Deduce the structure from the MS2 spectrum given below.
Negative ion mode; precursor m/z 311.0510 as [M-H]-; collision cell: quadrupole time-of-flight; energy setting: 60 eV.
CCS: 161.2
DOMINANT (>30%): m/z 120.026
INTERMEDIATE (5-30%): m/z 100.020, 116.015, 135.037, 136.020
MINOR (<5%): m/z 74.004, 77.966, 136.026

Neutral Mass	312.0580
Precursor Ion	C13H12FN2O4S-
Fragments	120.026 C7H3FN-, 100.020 C7H2N-, 77.966 NO2S-
Formula	C13H13FN2O4S
Rdbe	8
Groups	carboxylic acid, nitrile, sulfonamide, benzene ring, pyrrolidine, aryl fluoride
Smiles	CC1(C(=O)O)CCCN1S(=O)(=O)c1cccc(F)c1C#N
Name	(2R)-1-(2-cyano-3-fluorobenzenesulfonyl)-2-methylpyrrolidine-2-carboxylic acid
